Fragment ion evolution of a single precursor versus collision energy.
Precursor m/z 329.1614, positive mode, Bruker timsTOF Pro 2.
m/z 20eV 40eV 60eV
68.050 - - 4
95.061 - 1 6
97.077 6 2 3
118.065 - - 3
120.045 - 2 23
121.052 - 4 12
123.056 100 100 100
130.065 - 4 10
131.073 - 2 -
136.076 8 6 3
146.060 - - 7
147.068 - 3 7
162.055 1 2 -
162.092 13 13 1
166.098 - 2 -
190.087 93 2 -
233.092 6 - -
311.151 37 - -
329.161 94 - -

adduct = [M+H]+
formula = C17H20N4O3
smiles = COc1ccccc1N1CCC(NC(=O)c2c(C)cnn2C)C1=O
